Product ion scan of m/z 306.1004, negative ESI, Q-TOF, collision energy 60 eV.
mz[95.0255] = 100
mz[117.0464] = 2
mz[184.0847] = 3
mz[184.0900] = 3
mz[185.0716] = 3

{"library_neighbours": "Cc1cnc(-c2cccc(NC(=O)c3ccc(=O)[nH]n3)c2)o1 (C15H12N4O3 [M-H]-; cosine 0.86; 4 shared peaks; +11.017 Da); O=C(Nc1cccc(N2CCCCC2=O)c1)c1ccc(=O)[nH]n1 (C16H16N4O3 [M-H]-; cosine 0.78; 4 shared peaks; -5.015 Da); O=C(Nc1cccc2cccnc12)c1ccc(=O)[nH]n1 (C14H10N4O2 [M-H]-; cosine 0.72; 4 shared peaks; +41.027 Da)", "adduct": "[M-H]-", "neutral_mass": "307.1069", "formula": "C16H13N5O2", "precursor_ion": "C16H12N5O2-", "fragments": "95.0255 C4H3N2O-", "rdbe": "13", "smiles": "[nH]1nc(C(=O)Nc2cccc(-c3ccnc(C)n3)c2)ccc1=O"}
